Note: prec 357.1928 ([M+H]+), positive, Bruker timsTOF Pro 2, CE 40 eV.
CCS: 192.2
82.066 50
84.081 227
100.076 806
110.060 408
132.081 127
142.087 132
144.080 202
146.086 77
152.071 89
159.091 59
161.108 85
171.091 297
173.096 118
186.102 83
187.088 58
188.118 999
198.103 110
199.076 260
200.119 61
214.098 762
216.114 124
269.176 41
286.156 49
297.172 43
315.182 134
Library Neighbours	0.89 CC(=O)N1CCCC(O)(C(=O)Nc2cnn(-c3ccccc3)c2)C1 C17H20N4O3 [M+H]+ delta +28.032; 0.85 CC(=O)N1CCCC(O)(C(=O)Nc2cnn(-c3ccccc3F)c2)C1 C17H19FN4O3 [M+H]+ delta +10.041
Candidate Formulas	C16H25FN4O4 (-1.3 ppm), C19H24N4O3 (+1.9 ppm), C18H28O7 (+5.7 ppm), C12H21FN10O2 (+6.2 ppm); 50 CHNOPSFCl formulas within 10 ppm
Formula	C19H24N4O3
Fragments	315.182 C17H23N4O2+, 214.098 C12H12N3O+, 188.118 C11H14N3+, 171.091 C11H11N2+, 142.087 C7H12NO2+, 110.060 C6H8NO+, 100.076 C5H10NO+, 84.081 C5H10N+
Smiles	CC(=O)N1CCCC(O)(C(=O)Nc2cnn(-c3ccc(C)cc3C)c2)C1
